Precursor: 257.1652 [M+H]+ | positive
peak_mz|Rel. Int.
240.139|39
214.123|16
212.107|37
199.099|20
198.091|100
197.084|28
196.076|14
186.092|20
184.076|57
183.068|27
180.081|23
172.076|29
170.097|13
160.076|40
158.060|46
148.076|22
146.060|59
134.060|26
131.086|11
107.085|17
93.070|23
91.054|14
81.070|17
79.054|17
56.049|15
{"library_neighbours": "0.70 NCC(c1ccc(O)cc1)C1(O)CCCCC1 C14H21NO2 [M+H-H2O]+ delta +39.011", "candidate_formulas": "C8H22ClFN6 (+0.3 ppm), C16H20N2O (+1.4 ppm), C6H18F2N8O (+3.0 ppm), C13H21FN2O2 (-3.1 ppm)", "formula": "C16H20N2O", "fragments": "198.091 C13H12NO+; 184.076 C12H10NO+; 146.060 C9H8NO+", "class": "Organoheterocyclic compounds > Phenanthrolines", "np_class": "Alkaloids; Pseudoalkaloids; Terpenoid alkaloids", "groups": "secondary amine; pyridine; piperidine", "smiles": "CC1=CC2Cc3[nH]c(=O)ccc3C3(C1)NCCCC23", "name": "huperzine b", "instrument": "Orbitrap ID-X", "collision_energy": "NCE 60"}
